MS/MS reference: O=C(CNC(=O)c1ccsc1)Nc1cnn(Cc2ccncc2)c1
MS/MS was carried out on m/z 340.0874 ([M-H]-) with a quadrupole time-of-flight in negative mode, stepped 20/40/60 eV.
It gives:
abundant: 108.0209 [C4H2N3O-], 165.9974 [C7H4NO2S-], 340.0875 [C16H14N5O2S-]. less abundant: 81.0342, 140.0175 [C6H6NOS-], 248.0365 [C10H8N4O2S-], 256.0842 [C12H10N5O2-]. low abundance: 138.0031 [C6H4NOS-].
CCS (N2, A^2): 189.3
